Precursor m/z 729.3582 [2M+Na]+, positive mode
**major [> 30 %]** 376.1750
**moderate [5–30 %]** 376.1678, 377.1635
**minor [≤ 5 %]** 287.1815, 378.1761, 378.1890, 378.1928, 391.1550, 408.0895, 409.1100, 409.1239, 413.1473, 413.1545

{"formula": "C19H23N5O2", "fragments": "376.1750 C19H23N5NaO2+", "instrument": "Bruker timsTOF Pro 2", "collision_energy": "60 eV", "ccs": "257.6"}
